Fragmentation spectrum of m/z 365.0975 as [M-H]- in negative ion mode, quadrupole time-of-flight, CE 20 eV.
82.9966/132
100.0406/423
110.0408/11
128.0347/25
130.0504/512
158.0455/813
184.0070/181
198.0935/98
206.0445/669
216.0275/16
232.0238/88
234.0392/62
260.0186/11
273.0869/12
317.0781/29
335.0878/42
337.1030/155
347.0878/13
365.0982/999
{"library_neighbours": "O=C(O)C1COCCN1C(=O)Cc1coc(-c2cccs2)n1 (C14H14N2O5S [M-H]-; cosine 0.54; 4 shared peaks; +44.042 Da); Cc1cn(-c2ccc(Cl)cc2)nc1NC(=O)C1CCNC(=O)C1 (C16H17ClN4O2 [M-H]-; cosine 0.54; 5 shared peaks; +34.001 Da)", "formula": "C17H19FN2O4S", "smiles": "CC(CO)(CO)NC(=O)C(=O)N(Cc1cccs1)c1ccc(F)cc1"}
